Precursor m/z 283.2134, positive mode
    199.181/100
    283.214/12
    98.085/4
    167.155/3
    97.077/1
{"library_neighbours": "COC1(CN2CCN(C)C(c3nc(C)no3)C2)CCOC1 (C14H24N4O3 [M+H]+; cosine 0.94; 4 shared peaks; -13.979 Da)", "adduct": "[M+H]+", "formula": "C14H26N4O2", "smiles": "COC(CN1CCN(C)C(c2nc(C)no2)C1)C(C)C", "instrument": "Bruker timsTOF Pro 2", "collision_energy": "20 eV", "ccs": "164.6"}
